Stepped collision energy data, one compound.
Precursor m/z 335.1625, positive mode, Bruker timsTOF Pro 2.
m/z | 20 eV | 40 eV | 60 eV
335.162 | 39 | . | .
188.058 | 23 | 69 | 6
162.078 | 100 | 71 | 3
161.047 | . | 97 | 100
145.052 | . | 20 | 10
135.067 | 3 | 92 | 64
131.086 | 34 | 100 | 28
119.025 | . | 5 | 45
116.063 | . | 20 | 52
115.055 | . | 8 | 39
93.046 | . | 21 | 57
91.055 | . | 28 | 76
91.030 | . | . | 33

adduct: [M+H]+
fragments: 188.058 C8H6N5O+; 162.078 C7H8N5+; 145.052 C7H5N4+; 131.086 C10H11+; 119.025 C6H3N2O+; 116.063 C9H8+; 115.055 C9H7+; 93.046 C5H5N2+
formula: C18H18N6O
smiles: O=C(NCc1ccc(C2CC2)cc1)Nc1cccnc1-n1cncn1
